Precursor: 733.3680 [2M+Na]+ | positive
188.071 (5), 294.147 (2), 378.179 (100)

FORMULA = C20H25N3O3
SMILES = Cc1nc(C2CN(C(=O)C3CCC(c4ccccc4)CC3)CCO2)no1
NAME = 2-(5-methyl-1,2,4-oxadiazol-3-yl)-4-(4-phenylcyclohexanecarbonyl)morpholine
INSTRUMENT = Bruker timsTOF Pro 2
COLLISION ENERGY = 60 eV
CCS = 278.9
